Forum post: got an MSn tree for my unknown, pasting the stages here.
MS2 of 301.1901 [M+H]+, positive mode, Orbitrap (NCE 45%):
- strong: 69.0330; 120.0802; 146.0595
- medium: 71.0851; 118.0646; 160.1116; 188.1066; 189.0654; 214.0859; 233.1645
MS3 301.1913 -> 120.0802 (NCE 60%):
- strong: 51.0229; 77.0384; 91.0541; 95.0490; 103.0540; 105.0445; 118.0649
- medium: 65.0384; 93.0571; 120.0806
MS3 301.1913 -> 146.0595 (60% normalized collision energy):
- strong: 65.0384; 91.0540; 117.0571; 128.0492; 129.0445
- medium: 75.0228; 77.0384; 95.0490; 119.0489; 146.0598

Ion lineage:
C18H25N2O2+ -(C10H15NO2)-> C8H10N+
C18H25N2O2+ -(C9H17NO)-> C9H8NO+
1. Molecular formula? C18H24N2O2
2. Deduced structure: O=C(NCCC(C)C)c1cccc2c1CCN2C(=O)C1CC1
3. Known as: 1-CYCLOPROPANECARBONYL-N-(3-METHYLBUTYL)-2,3-DIHYDRO-1H-INDOLE-4-CARBOXAMIDE
